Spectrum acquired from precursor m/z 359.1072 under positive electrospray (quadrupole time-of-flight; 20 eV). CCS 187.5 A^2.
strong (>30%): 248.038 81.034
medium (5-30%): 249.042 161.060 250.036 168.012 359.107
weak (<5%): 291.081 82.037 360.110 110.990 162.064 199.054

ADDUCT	[M+H]+
NEUTRAL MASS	358.0987
PRECURSOR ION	C18H19N2O4S+
FRAGMENTS	291.081 C14H15N2O3S+; 248.038 C12H10NO3S+; 168.012 C7H6NO2S+; 81.034 C5H5O+
FORMULA	C18H18N2O4S
RDBE	11
GROUPS	amide, furan, thiophene
SMILES	c1(CN(C)C(=O)c2ccc(C(=O)N(C)Cc3ccco3)s2)ccco1
NAME	N2,N5-bis[(furan-2-yl)methyl]-N2,N5-dimethylthiophene-2,5-dicarboxamide
